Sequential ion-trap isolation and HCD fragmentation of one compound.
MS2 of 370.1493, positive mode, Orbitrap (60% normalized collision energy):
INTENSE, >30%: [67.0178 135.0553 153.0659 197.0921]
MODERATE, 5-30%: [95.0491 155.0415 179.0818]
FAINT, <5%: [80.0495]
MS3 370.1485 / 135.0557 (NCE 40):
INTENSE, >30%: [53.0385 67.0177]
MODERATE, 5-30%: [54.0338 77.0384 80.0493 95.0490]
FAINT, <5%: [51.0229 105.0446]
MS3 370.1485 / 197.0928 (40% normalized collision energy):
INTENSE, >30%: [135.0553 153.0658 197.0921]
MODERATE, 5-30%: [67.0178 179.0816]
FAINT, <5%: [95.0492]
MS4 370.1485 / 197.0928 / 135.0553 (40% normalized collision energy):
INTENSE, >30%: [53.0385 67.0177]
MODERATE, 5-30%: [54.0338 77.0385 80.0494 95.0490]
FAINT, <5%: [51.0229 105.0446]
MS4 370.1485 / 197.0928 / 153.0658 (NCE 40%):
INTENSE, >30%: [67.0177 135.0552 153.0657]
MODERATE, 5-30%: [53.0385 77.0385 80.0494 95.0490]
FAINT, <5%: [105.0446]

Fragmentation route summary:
C16H19F3N5O2+, minus C9H12F3N3O gives C7H7N2O+
ADDUCT: [M+H]+
FORMULA: C16H18F3N5O2
SMILES: CC1Cc2c(C(=O)N3CCc4[nH]nc(C(F)(F)F)c4C3)n[nH]c2C(C)O1
